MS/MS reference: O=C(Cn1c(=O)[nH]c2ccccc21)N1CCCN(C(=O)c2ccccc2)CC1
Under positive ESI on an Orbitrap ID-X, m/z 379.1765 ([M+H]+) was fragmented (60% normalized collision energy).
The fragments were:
Minor [0-5%] | 77.038 [C6H5+] 162.091 [C10H12NO+]
Moderate [5-30%] | 95.049 [C6H7O+] 119.060 [C7H7N2+]
Major [30-100%] | 105.033 [C7H5O+] 147.055 [C8H7N2O+]
